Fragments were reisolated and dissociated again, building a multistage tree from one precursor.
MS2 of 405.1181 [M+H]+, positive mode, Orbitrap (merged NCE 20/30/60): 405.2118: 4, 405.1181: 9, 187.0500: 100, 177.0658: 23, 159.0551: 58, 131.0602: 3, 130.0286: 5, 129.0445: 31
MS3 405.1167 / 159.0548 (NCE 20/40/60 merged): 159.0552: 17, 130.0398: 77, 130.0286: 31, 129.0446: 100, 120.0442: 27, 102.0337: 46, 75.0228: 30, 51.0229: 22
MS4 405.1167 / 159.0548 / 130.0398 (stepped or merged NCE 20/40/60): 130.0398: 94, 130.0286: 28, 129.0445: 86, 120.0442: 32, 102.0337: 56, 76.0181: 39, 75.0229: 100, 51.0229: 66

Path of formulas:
C19H16F3N4O3+, minus C10H9F3N2O2 gives C9H7N2O+
{"formula": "C19H15F3N4O3", "smiles": "O=C(Cn1cnc2ccccc2c1=O)N1CC(Oc2ccnc(C(F)(F)F)c2)C1"}
